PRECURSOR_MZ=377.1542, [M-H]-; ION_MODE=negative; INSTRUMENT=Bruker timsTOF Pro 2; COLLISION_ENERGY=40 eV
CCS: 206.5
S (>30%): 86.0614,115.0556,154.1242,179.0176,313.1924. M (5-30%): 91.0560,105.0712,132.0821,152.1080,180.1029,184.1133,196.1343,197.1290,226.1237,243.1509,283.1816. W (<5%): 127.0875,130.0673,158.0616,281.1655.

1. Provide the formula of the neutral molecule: C19H26N2O4S
2. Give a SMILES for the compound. CC(C)C(=O)N1CCC(C(=O)NC2CS(=O)(=O)Cc3ccccc32)CC1
3. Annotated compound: N-(2,2-dioxo-3,4-dihydro-1H-2lambda6-benzothiopyran-4-yl)-1-(2-methylpropanoyl)piperidine-4-carboxamide
